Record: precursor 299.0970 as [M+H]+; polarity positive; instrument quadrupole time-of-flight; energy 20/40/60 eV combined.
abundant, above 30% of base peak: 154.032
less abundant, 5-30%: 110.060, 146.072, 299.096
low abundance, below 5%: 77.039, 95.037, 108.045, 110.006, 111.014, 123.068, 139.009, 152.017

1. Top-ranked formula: C15H14N4OS
2. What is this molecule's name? 4-methoxy-2-{[(4-phenyl-4H-1,2,4-triazol-3-yl)sulfanyl]methyl}pyridine
3. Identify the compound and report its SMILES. COc1ccnc(CSc2nncn2-c2ccccc2)c1
